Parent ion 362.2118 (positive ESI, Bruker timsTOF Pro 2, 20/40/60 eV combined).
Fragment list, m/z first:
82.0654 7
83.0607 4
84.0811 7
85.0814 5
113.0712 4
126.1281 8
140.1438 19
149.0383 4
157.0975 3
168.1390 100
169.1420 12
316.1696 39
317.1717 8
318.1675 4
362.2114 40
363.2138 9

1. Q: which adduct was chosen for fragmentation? [M+H]+
2. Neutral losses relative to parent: C2H6O (ethanol) to 316.1696
3. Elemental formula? C16H31N3O4S
4. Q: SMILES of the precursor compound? CCOC(=O)N1CCN(S(=O)(=O)N2CCC(C(C)(C)C)CC2)CC1
